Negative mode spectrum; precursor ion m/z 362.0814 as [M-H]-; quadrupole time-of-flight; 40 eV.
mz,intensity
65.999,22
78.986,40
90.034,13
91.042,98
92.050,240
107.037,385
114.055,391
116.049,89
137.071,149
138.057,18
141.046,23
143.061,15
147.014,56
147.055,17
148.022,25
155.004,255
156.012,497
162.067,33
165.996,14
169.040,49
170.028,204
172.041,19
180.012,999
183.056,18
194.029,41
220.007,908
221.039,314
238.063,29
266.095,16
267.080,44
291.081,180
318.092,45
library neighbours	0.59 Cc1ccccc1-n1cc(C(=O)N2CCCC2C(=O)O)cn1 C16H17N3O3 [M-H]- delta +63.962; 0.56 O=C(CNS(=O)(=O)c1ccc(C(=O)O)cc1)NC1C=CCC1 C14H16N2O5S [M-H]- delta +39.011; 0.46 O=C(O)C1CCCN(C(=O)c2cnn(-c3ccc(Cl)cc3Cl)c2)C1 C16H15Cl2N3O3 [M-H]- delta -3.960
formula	C16H17N3O5S
precursor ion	C16H16N3O5S-
smiles	CS(=O)(=O)c1ccccc1-n1cc(C(=O)N2CCCC2C(=O)O)cn1
name	1-[1-(2-methanesulfonylphenyl)-1H-pyrazole-4-carbonyl]pyrrolidine-2-carboxylic acid
